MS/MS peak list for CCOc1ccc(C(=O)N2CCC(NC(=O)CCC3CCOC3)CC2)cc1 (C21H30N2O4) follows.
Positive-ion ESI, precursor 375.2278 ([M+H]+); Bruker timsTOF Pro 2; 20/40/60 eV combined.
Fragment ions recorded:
strong (>30%): 149.0603 [C9H9O2+] 121.0291 [C7H5O2+]
medium (5-30%): 375.2286 [C21H31N2O4+] 93.0344 [C6H5O+]
Collision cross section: 191.8
